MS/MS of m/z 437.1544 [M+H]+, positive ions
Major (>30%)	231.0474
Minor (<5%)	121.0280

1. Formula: C24H24N2O4S
2. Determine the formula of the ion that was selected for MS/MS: C24H25N2O4S+
3. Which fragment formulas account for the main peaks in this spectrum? 231.0474 C13H11O2S+; 121.0280 C7H5O2+
4. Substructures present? amide; phenol; methoxy; benzene ring; piperazine; thiophene
5. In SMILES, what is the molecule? COc1ccc(-c2cc(C(=O)N3CCN(C(=O)c4cccc(O)c4)CC3)sc2C)cc1
6. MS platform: Orbitrap ID-X
7. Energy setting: NCE 20%
